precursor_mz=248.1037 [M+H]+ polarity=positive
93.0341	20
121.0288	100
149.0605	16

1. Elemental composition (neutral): C12H13N3O3
2. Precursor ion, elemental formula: C12H14N3O3+
3. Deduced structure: CCOc1ccc(C(=O)Nc2nonc2C)cc1
4. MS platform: Bruker timsTOF Pro 2
5. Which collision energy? 40 eV
6. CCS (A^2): 154.4
